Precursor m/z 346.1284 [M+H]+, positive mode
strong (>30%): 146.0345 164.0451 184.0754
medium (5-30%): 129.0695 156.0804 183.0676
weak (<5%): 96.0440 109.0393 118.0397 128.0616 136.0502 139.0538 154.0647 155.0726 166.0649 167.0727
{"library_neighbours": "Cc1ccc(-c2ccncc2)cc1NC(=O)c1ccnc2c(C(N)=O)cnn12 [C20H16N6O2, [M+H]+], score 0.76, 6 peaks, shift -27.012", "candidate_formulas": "C18H19NO6 (-0.3 ppm), C11H25ClN3O5P (-2.6 ppm), C19H15N5O2 (-4.2 ppm); 34 CHNOPSFCl formulas within 5 ppm", "formula": "C19H15N5O2", "fragments": "184.0754 C12H10NO+; 166.0649 C12H8N+; 156.0804 C11H10N+; 146.0345 C7H4N3O+; 96.0440 C5H6NO+", "groups": "amide; benzene ring; pyridine; pyrazole; pyrimidine", "name": "N-[(2-PHENOXYPYRIDIN-3-YL)METHYL]PYRAZOLO[1,5-A]PYRIMIDINE-3-CARBOXAMIDE", "smiles": "O=C(NCc1cccnc1Oc1ccccc1)c1cnn2cccnc12", "instrument": "Orbitrap ID-X", "collision_energy": "NCE 60"}
